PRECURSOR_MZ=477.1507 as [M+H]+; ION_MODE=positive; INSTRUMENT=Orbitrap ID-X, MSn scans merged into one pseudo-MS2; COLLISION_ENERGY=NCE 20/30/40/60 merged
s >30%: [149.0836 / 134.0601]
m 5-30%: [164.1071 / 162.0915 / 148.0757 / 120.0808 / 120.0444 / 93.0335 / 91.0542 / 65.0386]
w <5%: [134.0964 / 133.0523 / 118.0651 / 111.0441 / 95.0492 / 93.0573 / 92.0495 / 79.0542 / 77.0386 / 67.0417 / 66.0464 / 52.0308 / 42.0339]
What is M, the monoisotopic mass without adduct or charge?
476.1431
Candidate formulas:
C22H24N2O10 (+0.7 ppm), C29H23F3OS (+2.6 ppm), C20H27Cl2F5N2O (+2.9 ppm), C21H33O6PS2 (-4.6 ppm), C21H27F2O8P (+4.8 ppm); 189 CHNOPSFCl formulas within 5 ppm
Elemental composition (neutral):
C22H24N2O10
Annotate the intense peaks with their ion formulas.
164.1071 C10H14NO+; 149.0836 C9H11NO+; 134.0601 C8H8NO+
So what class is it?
Organic acids and derivatives > Carboxylic acids and derivatives > Tetracarboxylic acids and derivatives
Contained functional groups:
carboxylic acid; aniline nitrogen; benzene ring
Deduced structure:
O=C(O)CN(CC(=O)O)c1ccccc1OCCOc1ccccc1N(CC(=O)O)CC(=O)O
Which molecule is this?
BAPTA
